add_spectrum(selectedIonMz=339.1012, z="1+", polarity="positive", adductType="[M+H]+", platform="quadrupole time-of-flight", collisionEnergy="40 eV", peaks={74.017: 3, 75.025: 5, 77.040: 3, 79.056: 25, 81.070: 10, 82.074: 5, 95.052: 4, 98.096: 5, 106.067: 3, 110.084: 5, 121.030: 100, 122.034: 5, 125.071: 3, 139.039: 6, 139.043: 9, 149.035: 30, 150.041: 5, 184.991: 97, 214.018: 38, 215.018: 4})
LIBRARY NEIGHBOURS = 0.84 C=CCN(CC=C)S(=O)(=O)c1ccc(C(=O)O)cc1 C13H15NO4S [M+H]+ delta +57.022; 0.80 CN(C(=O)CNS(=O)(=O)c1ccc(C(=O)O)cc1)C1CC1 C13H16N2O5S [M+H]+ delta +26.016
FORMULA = C15H18N2O5S
RDBE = 8
SMILES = O=C(O)c1ccc(S(=O)(=O)NCC(=O)N2CCC3CC3C2)cc1
NAME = 4-[(2-{3-azabicyclo[4.1.0]heptan-3-yl}-2-oxoethyl)sulfamoyl]benzoic acid
